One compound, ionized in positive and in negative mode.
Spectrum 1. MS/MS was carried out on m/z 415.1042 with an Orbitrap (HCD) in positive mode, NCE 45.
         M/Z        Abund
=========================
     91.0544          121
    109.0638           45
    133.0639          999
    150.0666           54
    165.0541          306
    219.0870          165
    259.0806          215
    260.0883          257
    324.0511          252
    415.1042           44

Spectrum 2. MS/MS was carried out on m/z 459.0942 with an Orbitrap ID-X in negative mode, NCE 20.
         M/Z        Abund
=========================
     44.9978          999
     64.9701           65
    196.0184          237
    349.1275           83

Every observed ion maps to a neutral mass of 414.0969 from 415.1042 as [M+H]+; 414.0960 from 459.0942 as [M+HCOO]-.
1. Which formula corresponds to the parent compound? C20H16F2N4O2S
2. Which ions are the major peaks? from the [M+HCOO]- precursor, 196.0184 C7H6N3O2S-; 64.9701 HO2S-
3. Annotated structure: Cc1nnc2ccc(S(=O)(=O)N(Cc3ccccc3)c3cc(F)cc(F)c3)cn12
